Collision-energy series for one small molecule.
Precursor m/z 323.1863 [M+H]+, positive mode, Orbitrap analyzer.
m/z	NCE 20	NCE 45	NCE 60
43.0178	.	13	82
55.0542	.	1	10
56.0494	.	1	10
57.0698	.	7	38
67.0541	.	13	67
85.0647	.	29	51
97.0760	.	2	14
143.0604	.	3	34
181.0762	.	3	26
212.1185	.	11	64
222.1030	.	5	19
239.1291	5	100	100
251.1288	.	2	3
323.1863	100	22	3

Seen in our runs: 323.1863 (C19H23N4O+) tops the low-energy scan, 239.1291 (C14H15N4+) tops the high-energy scan.
Which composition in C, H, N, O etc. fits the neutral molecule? C19H22N4O
Q: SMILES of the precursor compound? Cc1nc2c(-c3ccccc3)cnn2c(NCC2CCCO2)c1C
